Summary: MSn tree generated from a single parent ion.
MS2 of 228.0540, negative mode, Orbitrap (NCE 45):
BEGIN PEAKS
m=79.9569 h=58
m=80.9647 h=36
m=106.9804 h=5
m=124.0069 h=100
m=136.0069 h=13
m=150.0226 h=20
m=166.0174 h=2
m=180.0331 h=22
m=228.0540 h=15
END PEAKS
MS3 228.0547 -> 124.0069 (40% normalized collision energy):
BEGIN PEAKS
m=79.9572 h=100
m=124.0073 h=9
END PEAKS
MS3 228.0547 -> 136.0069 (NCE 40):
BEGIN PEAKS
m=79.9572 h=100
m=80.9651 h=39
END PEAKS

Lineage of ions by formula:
C6H14NO6S- -(C4H8O3)-> C2H6NO3S-
C6H14NO6S- -(C3H8O3)-> C3H6NO3S-
ADDUCT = [M-H]-
FORMULA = C6H15NO6S
SMILES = O=S(=O)(O)CCNC(CO)(CO)CO
NAME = TES
